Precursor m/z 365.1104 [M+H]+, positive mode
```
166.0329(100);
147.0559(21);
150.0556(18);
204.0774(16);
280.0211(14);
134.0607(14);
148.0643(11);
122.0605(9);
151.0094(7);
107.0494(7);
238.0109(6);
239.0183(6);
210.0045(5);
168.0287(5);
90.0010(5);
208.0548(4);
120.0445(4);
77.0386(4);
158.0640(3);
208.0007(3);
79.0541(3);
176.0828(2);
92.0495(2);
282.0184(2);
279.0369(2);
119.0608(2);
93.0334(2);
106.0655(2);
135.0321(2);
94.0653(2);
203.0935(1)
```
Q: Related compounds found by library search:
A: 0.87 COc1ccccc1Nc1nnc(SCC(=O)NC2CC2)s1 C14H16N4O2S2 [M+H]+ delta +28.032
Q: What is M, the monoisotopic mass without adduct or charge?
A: 364.1028
Q: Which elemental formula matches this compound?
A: C16H20N4O2S2
Q: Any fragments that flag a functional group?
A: 77.0386 = phenyl
Q: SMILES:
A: O=C(CSc1nnc(Nc2ccccc2OC)s1)NC1CCCC1
Q: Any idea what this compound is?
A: N-cyclopentyl-2-({5-[(2-methoxyphenyl)amino]-1,3,4-thiadiazol-2-yl}sulfanyl)acetamide
Q: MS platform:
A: Bruker timsTOF Pro 2
Q: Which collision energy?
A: 40 eV
Q: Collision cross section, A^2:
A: 192.3
